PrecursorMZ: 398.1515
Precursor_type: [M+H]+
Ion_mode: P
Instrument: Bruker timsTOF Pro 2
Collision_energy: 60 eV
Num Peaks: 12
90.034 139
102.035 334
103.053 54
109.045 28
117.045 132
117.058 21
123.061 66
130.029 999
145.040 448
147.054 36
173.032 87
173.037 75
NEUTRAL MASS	397.1438
PRECURSOR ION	C21H21FN3O4+
FRAGMENTS	145.040 C8H5N2O+, 130.029 C8H4NO+, 123.061 C8H8F+
DIAGNOSTIC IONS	109.045 = fluorobenzyl
FORMULA	C21H20FN3O4
RDBE	13
GROUPS	ester, amide, benzene ring, aryl fluoride
SMILES	CCn1nc(C(=O)OCC(=O)NCCc2ccc(F)cc2)c2ccccc2c1=O
